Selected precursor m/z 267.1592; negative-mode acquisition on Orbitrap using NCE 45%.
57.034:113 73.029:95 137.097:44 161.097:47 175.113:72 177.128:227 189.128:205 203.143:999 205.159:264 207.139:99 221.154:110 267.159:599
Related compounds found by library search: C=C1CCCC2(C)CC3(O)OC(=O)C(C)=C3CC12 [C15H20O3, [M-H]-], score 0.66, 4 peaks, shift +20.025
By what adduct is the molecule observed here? [M-H]-
Which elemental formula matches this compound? C15H24O4
Biosynthetic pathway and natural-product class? Terpenoids; Sesquiterpenoids; Eudesmane sesquiterpenoids
Molecule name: 3alpha-hydroxyilicic acid
Structure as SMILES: C=C(C(=O)O)C1CCC2(C)CCC(O)C(C)(O)C2C1
